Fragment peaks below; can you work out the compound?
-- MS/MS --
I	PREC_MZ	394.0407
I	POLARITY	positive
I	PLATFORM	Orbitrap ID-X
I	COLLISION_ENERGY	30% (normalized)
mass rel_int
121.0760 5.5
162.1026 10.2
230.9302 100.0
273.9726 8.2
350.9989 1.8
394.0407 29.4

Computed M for [M+H]+: 394.0407 - 1.0073 = 393.0334
Allowing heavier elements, C16H16IN3O fits at -1.0 ppm (RDBE 10).
Fragment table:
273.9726 C9H9INO+, loss of C7H8N2
230.9302 C7H4IO+, loss of C9H13N3
162.1026 C9H12N3+, loss of C7H5IO
121.0760 C7H9N2+, loss of C9H8INO
Fragment-to-structure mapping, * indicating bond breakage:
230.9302 *C(=O)c1cccc(I)c1
162.1026 *N1CCN(c2ccccn2)CC1
Taken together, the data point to 1-(3-iodobenzoyl)-4-pyridin-2-ylpiperazine (C16H16IN3O; C1CN(c2ccccn2)CCN1C(=O)c1cccc(I)c1).
